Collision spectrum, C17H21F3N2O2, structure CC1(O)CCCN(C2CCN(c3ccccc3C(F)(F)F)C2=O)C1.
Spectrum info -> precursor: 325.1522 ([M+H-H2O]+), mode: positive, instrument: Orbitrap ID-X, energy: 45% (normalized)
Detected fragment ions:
82.0648  0.53
96.0804  0.21
97.0882  1.00
98.0960  0.05
124.1117  0.14
174.0522  0.08
209.0644  0.10
237.0831  0.08
